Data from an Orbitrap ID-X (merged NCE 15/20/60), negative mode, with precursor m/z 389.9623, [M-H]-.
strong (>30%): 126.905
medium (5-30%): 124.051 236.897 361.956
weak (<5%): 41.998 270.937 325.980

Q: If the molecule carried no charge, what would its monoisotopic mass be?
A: 390.9697
Q: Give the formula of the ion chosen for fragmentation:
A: C11H10ClIN5O-
Q: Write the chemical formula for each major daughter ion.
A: 236.897 C6H3ClI-; 126.905 I-; 41.998 CNO-
Q: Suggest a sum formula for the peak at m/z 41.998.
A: CNO-
Q: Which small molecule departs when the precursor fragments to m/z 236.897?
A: C5H7N5O
Q: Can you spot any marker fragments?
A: 126.905 = iodide; 41.998 = cyanate
Q: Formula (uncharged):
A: C11H11ClIN5O
Q: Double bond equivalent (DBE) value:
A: 8
Q: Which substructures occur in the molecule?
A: amide, benzene ring, aryl chloride
Q: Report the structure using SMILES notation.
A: CCCn1nnc(NC(=O)c2cc(I)ccc2Cl)n1
